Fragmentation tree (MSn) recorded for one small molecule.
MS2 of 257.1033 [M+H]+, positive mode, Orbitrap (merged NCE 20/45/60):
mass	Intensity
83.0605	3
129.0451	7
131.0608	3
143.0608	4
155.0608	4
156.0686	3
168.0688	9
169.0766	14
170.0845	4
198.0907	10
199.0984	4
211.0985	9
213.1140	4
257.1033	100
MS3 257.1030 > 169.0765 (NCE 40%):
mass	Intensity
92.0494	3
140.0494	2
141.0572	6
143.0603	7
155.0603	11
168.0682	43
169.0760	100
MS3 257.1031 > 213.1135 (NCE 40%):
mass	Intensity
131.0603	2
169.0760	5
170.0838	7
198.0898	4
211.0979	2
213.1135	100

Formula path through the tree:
C13H13N4O2+ -(CO2)-> C12H13N4+
formula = C13H12N4O2
smiles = Cn1ccc(-c2nc3ccccc3n2CC(=O)O)n1
